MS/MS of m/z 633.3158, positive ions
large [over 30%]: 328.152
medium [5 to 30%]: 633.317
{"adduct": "[2M+Na]+", "neutral_mass": "305.1627", "formula": "C17H23NO4", "precursor_ion": "C34H46N2NaO8+", "rdbe": "7", "instrument": "Bruker timsTOF Pro 2", "collision_energy": "20 eV", "ccs": "248.6"}
